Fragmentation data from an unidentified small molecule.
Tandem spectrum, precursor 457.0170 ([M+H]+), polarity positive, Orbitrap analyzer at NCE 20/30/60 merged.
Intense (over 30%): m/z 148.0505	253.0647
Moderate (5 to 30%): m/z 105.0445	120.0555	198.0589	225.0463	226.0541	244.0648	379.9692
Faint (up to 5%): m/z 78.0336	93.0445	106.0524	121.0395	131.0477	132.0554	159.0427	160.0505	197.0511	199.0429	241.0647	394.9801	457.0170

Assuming [M+H]+, what neutral mass results? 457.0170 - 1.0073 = 456.0097 Da.
The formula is C16H14FIN4O3 (+0.6 ppm, RDBE 11).
Consistent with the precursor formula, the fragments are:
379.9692 C14H8FIN3O+, loss of C2H7NO2
159.0427 C8H5N3O+, loss of C8H10FINO2
148.0505 C7H6N3O+, loss of C9H9FINO2
Fragmentation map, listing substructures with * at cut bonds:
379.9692 *C(=O)c1ccc2cncn2c1Nc1ccc(I)cc1F
Structure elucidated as O=C(NOCCO)c1ccc2cncn2c1Nc1ccc(I)cc1F; its formula is C16H14FIN4O3.
Chemical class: Organoheterocyclic compounds > Imidazopyridines
